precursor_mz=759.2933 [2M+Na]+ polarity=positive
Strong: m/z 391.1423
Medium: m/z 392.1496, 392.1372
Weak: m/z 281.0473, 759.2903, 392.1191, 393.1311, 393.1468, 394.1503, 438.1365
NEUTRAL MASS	368.1518
FORMULA	C16H24N4O4S
INSTRUMENT	Bruker timsTOF Pro 2
COLLISION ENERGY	20 eV
CCS	253.6
